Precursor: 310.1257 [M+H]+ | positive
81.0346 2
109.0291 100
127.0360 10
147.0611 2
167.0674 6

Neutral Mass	309.1176
Candidate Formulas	C8H19ClF3N5O2 (+1.6 ppm), C11H21ClFN5S (-1.9 ppm), C16H17F2NO3 (+2.5 ppm), C13H22Cl2FN3 (+3.0 ppm), C12H24NO4PS (+6.7 ppm); 33 CHNOPSFCl formulas within 10 ppm
Formula	C16H17F2NO3
Groups	amide; alcohol; benzene ring; furan; aryl fluoride
Smiles	Cc1ccoc1C(=O)NCC(CO)Cc1ccc(F)c(F)c1
Name	N-{2-[(3,4-difluorophenyl)methyl]-3-hydroxypropyl}-3-methylfuran-2-carboxamide
Instrument	Bruker timsTOF Pro 2
Collision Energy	40 eV
Ccs	166.7
